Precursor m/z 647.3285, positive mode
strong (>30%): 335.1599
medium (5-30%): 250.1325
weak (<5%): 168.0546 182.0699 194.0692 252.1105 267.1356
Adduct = [2M+Na]+
Neutral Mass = 312.1699
Formula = C16H20N6O
Fragments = 335.1599 C16H20N6NaO+; 250.1325 C14H17N3Na+; 182.0699 C9H9N3Na+
Smiles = c1c(CN2CCCC(O)(Cn3ccnn3)C2)nc2ccccn12
Name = 1-({imidazo[1,2-a]pyridin-2-yl}methyl)-3-[(1H-1,2,3-triazol-1-yl)methyl]piperidin-3-ol
Instrument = Bruker timsTOF Pro 2
Collision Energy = stepped 20/40/60 eV
Ccs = 236.5
